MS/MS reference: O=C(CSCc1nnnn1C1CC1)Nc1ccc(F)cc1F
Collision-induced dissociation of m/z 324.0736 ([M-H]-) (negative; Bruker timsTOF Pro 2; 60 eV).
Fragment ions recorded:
128.0310 (100, C6H4F2N-), 88.0183 (72, C6H2N-), 108.0231 (21), 128.0271 (15), 29.0061 (2)
CCS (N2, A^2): 165.5
